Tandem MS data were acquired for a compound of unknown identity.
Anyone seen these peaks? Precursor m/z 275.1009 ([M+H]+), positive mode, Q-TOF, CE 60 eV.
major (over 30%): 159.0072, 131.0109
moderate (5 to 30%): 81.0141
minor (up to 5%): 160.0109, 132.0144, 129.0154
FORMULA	C12H13F3N2O2
SMILES	NCC1CN(C(=O)c2c(F)cc(F)cc2F)CCO1
